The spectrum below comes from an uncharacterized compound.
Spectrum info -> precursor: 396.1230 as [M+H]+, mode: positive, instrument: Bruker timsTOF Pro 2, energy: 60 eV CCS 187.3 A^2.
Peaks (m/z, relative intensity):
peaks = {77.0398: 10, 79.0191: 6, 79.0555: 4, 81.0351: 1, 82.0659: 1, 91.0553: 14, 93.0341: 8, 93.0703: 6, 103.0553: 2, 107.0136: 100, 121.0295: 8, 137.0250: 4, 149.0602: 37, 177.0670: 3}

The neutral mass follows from [M+H]+ as 396.1230 - 1.0073 = 395.1157 Da.
How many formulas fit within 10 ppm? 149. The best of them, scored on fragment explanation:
C15H15F2N7O4 +0.9 ppm, 100%
C17H21N3O6S +1.6 ppm, 100%
C18H17N7O2S -1.8 ppm, 100%
C12H16F3N7O5 -2.0 ppm, 100%
Fragment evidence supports C17H21N3O6S and C15H15F2N7O4 equally; accepted formula C17H21N3O6S at +1.6 ppm with RDBE 9.
Fragment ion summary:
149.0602 C9H9O2+, loss of C8H13N3O4S
121.0295 C7H5O2+, loss of C10H17N3O4S
107.0136 C6H3O2+, loss of C11H19N3O4S
93.0703 C7H9+, loss of C10H13N3O6S
93.0341 C6H5O+, loss of C11H17N3O5S
91.0553 C7H7+, loss of C10H15N3O6S
79.0555 C6H7+, loss of C11H15N3O6S
79.0191 C5H3O+, loss of C12H19N3O5S
77.0398 C6H5+, loss of C11H17N3O6S; phenyl
Matched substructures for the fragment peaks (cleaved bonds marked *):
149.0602 *c1ccc2c(c1)OCCCO2
Result: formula C17H21N3O6S, SMILES Cc1noc(C2CCC(CNS(=O)(=O)c3ccc4c(c3)OCCCO4)O2)n1
